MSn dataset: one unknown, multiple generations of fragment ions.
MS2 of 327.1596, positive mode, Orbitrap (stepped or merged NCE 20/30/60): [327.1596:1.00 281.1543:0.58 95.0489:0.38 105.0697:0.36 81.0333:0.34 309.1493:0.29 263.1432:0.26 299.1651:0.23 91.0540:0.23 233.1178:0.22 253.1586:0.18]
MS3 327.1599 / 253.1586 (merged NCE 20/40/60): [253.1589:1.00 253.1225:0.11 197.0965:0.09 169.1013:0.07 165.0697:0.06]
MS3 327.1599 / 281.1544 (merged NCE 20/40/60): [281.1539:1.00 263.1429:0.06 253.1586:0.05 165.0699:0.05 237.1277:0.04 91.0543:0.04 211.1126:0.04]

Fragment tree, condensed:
C20H23O4+, minus C2H2O3 gives C18H21O+
C20H23O4+, minus CH2O2 gives C19H21O2+
1. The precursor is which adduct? [M+H-2H2O]+
2. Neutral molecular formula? C20H26O6
3. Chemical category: Prenol lipids / Terpene lactones
4. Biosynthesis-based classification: Terpenoids / Diterpenoids / Colensane and Clerodane diterpenoids
5. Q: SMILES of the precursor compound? C12CCC=C(CO)C1(CO)C(O)CC(C)C21CC(c2ccoc2)OC1=O
